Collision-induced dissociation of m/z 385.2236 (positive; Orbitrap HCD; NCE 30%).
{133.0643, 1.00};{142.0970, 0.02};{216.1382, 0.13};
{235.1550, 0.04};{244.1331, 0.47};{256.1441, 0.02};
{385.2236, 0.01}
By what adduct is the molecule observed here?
[M+H]+
Candidate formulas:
C21H28N4O3 (+0.5 ppm), C14H34ClN6O2P (-1.6 ppm), C11H29FN10O2S (-4.3 ppm); 29 CHNOPSFCl formulas within 5 ppm
Elemental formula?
C21H28N4O3
Fragment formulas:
244.1331 C15H18NO2+; 235.1550 C12H19N4O+; 216.1382 C14H18NO+; 133.0643 C9H9O+
SMILES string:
COCCn1ccc(NC(=O)C2CCCN(C(=O)c3cc(C)cc(C)c3)C2)n1
Assigned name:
1-(3,5-dimethylbenzoyl)-N-[1-(2-methoxyethyl)-1H-pyrazol-3-yl]piperidine-3-carboxamide
